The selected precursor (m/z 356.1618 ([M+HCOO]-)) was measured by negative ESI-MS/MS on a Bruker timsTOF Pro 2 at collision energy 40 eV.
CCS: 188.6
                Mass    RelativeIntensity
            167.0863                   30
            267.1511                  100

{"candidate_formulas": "C18H21N3O2 (+0.7 ppm), C10H25N5O4S (+2.8 ppm), C13H22ClN7 (+3.5 ppm), C16H20F3N3 (+8.6 ppm); 26 CHNOPSFCl formulas within 10 ppm", "formula": "C18H21N3O2", "fragments": "267.1511 C17H19N2O-; 167.0863 C13H11-", "rdbe": "10", "smiles": "Cc1cccc(-c2cccc(CNC(=O)C(C)NC(N)=O)c2)c1"}
